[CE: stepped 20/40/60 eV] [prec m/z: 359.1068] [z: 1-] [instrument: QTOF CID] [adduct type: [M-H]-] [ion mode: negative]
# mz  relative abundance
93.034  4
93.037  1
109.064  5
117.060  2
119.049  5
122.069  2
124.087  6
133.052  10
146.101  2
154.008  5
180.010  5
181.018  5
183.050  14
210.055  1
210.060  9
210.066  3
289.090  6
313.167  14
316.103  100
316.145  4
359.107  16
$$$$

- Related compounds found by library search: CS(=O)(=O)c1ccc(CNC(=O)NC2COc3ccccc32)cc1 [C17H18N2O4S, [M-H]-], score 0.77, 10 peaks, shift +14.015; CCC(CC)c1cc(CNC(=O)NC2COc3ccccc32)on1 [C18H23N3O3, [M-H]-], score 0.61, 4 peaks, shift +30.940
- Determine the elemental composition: C18H20N2O4S
- Assign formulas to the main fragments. 316.103 C17H18NO3S-, 210.060 C10H12NO2S-, 183.050 C9H11O2S-
- Which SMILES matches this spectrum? CCS(=O)(=O)c1ccc(CNC(=O)NC2COc3ccccc32)cc1
